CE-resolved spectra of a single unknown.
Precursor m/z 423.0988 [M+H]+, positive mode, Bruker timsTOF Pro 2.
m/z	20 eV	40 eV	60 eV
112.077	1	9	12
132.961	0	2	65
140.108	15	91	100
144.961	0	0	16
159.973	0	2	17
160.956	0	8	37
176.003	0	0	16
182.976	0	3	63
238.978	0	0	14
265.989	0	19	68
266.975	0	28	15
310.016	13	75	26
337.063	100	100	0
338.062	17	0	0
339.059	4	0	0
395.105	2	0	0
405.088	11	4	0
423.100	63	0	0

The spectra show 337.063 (C15H15Cl2N4O+) as the strongest signal at low energy, with 140.108 (C8H14NO+) taking its place at high energy.
{"fragments": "405.088 C19H19Cl2N4O2+; 337.063 C15H15Cl2N4O+; 265.989 C11H6Cl2N3O+; 238.978 C10H5Cl2N2O+; 160.956 C6H3Cl2O+; 144.961 C6H3Cl2+; 140.108 C8H14NO+; 132.961 C5H3Cl2+", "formula": "C19H20Cl2N4O3", "name": "4-[6-(2,3-dichlorophenoxy)pyridazine-3-carbonyl]-1-ethyl-3,3-dimethylpiperazin-2-one", "smiles": "CCN1CCN(C(=O)c2ccc(Oc3cccc(Cl)c3Cl)nn2)C(C)(C)C1=O"}
